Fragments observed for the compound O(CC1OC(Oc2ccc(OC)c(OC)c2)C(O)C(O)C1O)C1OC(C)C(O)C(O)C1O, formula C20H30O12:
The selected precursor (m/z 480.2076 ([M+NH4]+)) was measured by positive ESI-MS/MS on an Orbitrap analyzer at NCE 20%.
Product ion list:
71.0491, 21 [C4H7O+] / 85.0284, 71 [C4H5O2+] / 111.0441, 5 [C6H7O2+] / 127.0390, 5 [C6H7O3+] / 129.0547, 100 [C6H9O3+] / 145.0498, 4 [C6H9O4+] / 147.0653, 48 [C6H11O4+] / 155.0704, 52 [C8H11O3+] / 164.0920, 21 / 167.0706, 10 [C9H11O3+] / 179.0707, 13 [C10H11O3+] / 197.0813, 5 [C10H13O4+] / 221.0814, 17 [C12H13O4+] / 247.0969, 10 [C14H15O4+] / 255.0865, 5 [C12H15O6+] / 265.1075, 13 [C14H17O5+] / 281.1028, 11 [C14H17O6+] / 283.1182, 24 [C14H19O6+] / 301.1291, 6 [C14H21O7+] / 309.1185, 6 [C12H21O9+]
